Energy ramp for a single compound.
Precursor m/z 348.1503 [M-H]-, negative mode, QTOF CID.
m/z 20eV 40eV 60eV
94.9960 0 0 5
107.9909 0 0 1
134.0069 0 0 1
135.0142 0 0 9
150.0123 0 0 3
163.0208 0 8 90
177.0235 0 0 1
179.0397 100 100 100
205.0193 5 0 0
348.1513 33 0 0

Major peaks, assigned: 179.0397 C7H7N4S-
Give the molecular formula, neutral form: C16H23N5O2S
Name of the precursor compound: 1-(1-cyclohexyl-2-hydroxyethyl)-3-{[3-(thiophen-2-yl)-1H-1,2,4-triazol-5-yl]methyl}urea
Can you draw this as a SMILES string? O=C(NCc1nc(-c2cccs2)n[nH]1)NC(CO)C1CCCCC1
